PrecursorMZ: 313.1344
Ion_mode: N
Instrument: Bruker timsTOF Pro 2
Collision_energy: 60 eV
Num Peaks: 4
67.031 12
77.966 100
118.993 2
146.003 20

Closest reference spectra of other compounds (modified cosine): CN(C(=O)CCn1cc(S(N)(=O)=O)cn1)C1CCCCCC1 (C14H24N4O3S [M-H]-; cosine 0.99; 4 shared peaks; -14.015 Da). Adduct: [M-H]-. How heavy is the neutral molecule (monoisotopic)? 314.1413. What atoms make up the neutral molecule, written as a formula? C13H22N4O3S. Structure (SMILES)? CC1CCCC(NC(=O)CCn2cc(S(N)(=O)=O)cn2)C1.
